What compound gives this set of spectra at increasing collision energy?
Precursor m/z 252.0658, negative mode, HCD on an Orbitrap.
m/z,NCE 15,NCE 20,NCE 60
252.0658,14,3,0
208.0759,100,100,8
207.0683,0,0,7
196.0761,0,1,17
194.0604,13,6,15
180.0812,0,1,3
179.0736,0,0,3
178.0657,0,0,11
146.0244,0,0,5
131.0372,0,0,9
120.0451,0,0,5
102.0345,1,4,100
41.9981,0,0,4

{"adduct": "[M-H]-", "formula": "C15H11NO3", "smiles": "O=C(O)Cn1c2ccccc2c(=O)c2ccccc21", "name": "Cridanimod"}
